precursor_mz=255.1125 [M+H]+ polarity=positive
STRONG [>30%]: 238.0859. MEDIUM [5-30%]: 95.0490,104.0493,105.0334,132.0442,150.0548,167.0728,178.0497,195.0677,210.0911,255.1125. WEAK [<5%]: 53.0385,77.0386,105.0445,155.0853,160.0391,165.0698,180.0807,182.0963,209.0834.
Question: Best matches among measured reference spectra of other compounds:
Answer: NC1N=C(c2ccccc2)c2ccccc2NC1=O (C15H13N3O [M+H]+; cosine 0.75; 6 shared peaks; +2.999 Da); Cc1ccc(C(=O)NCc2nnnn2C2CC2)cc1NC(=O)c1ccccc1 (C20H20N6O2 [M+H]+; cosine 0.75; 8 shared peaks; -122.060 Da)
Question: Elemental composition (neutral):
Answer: C15H14N2O2
Question: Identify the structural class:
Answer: Benzophenones
Question: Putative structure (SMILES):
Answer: NC(=O)Cc1cccc(C(=O)c2ccccc2)c1N
Question: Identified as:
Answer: Nepafenac
Question: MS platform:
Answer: Orbitrap ID-X
Question: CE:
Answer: merged NCE 15/20/60
